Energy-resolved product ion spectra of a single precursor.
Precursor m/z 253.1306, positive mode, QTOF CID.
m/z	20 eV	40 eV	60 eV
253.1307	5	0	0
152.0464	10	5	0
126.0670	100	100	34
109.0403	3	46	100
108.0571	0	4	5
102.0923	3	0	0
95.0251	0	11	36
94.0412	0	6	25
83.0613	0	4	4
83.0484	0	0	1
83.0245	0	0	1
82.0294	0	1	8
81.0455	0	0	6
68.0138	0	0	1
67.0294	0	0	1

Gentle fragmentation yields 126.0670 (C5H8N3O+) as the main ion, while stronger fragmentation makes 109.0403 (C5H5N2O+) the main ion.
Which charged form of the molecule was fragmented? [M+H]+
Write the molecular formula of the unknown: C11H16N4O3
Tentative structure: COc1nccc(NC(=O)NCC2CCCO2)n1
Compound: 1-(2-methoxypyrimidin-4-yl)-3-[(oxolan-2-yl)methyl]urea
